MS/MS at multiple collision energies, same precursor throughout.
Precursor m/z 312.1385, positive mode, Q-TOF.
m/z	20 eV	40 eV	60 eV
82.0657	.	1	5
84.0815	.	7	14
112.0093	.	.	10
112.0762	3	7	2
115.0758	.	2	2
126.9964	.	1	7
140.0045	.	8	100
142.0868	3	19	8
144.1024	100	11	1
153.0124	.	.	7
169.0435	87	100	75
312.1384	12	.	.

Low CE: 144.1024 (C7H14NO2+) most intense. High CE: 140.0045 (C5H4N2OS+) most intense.
ADDUCT: [M+H]+
FORMULA: C14H21N3O3S
SMILES: CCCc1csc(NC(=O)N2CCCC(C(=O)OC)C2)n1
NAME: methyl 1-[(4-propyl-1,3-thiazol-2-yl)carbamoyl]piperidine-3-carboxylate
